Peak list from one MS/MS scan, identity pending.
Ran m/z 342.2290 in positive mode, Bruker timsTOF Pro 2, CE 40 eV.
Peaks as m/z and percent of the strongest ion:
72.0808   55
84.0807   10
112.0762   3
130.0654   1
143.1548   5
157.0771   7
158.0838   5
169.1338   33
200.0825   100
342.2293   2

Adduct [M+H]+ -> M = 342.2290 - 1.0073 = 341.2217 Da
Exam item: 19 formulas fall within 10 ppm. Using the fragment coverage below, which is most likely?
C11H29ClFN9 -0.4 ppm, 93%
C19H27N5O +0.5 ppm, 100%
C14H27F4N5 +4.3 ppm, 93%
The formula C19H27N5O best accounts for the observed fragments, at +0.5 ppm and RDBE 9.
Going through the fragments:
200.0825 C11H10N3O+, loss of C8H18N2
169.1338 C9H17N2O+, loss of C10H11N3
157.0771 C10H9N2+, loss of C9H19N3O
84.0807 C5H10N+, loss of C14H18N4O
72.0808 C4H10N+, loss of C15H18N4O
Annotation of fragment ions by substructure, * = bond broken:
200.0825 *C(=O)NCc1cccc(-n2ccnc2)c1
169.1338 *C(=O)N1CCC(CN(C)CC)C1
157.0771 *Cc1cccc(-n2ccnc2)c1
72.0808 *CN(C)CC
Structure: n1ccn(-c2cccc(CNC(=O)N3CCC(CN(C)CC)C3)c2)c1 (C19H27N5O).
